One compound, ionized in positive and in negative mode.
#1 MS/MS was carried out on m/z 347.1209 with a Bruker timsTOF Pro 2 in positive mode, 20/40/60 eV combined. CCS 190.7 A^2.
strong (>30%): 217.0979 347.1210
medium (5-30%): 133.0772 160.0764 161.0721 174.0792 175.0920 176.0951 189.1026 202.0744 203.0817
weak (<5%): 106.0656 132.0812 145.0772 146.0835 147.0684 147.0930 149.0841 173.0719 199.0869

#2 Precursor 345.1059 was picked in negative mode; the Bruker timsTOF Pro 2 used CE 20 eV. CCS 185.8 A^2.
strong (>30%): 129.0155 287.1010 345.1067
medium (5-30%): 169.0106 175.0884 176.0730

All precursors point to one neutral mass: 346.1136 from 347.1209 as [M+H]+, 346.1132 from 345.1059 as [M-H]-.
1. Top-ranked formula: C18H16F2N2O3
2. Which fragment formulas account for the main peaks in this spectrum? from the [M+H]+ precursor, 203.0817 C11H11N2O2+, 189.1026 C11H13N2O+, 174.0792 C10H10N2O+, 132.0812 C9H10N+
3. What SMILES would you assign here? CN1C(=O)CCc2cc(NC(=O)COc3ccc(F)c(F)c3)ccc21
